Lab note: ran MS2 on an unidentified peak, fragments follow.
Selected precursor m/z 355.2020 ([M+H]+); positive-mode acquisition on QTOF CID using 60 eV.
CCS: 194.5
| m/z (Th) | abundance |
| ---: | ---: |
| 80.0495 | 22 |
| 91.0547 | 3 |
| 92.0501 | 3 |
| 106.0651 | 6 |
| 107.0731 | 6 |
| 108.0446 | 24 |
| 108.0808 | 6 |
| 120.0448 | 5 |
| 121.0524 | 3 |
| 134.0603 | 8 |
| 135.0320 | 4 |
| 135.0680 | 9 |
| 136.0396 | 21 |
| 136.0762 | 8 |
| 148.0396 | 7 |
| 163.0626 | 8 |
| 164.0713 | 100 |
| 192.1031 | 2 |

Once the [M+H]+ adduct is accounted for, M = 355.2020 - 1.0073 = 354.1947 Da.
Within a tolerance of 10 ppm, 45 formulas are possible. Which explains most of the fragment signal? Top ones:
C14H26N8OS -0.9 ppm, 100%
C21H26N2O3 +1.1 ppm, 100%
C18H27FN2O4 -2.2 ppm, 100%
C16H27ClN6O +3.5 ppm, 100%
Candidate C21H26N2O3 preferred (+1.1 ppm, RDBE 10); candidates such as C14H26N8OS achieve the same coverage only with more heteroatom kinds.
Product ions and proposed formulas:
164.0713 C9H10NO2+, loss of C12H17NO
163.0626 C9H9NO2+, loss of C12H18NO
148.0396 C8H6NO2+, loss of C13H21NO
136.0762 C8H10NO+, loss of C13H17NO2
136.0396 C7H6NO2+, loss of C14H21NO
135.0680 C8H9NO+, loss of C13H18NO2
134.0603 C8H8NO+, loss of C13H19NO2
108.0446 C6H6NO+, loss of C15H21NO2
80.0495 C5H6N+, loss of C16H21NO3
ID: CCN(CC)c1ccc(C(=O)N2CCOC(c3ccccc3)C2)c(O)c1  FORMULA: C21H26N2O3
